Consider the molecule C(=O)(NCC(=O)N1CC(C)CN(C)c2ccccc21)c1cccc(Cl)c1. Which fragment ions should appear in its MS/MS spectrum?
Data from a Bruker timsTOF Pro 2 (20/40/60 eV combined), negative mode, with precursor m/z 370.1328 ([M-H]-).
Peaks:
**high (30-100%)** 370.133 [C20H21ClN3O2-] 194.002 [C9H5ClNO2-]
**mid (5-30%)** 150.012 [C8H5ClN-] 175.125 [C11H15N2-] 131.062 [C8H7N2-]
**low (0-5%)** 169.078 [C11H9N2-]
Ion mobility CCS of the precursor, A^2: 186.1
